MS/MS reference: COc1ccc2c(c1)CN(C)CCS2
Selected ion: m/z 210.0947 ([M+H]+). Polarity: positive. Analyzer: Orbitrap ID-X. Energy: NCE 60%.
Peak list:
(164.0293) 4
(153.0370) 28
(139.0212) 3
(138.0134) 98
(137.0056) 26
(109.0647) 69
(107.0491) 37
(95.0490) 7
(94.0412) 25
(91.0541) 2
(88.0214) 12
(79.0541) 9
(77.0385) 3
(58.0650) 50
(57.0572) 11
(56.0494) 9
(44.9793) 100
(44.0494) 2
(42.0338) 4
